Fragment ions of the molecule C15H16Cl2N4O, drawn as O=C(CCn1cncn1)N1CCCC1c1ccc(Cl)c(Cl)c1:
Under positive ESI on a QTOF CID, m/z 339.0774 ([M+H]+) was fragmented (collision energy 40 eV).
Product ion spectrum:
mz 96.081 i 5
mz 127.054 i 7
mz 128.062 i 10
mz 129.070 i 17
mz 158.977 i 6
mz 163.032 i 38
mz 164.039 i 84
mz 165.035 i 24
mz 199.008 i 100
mz 270.045 i 29
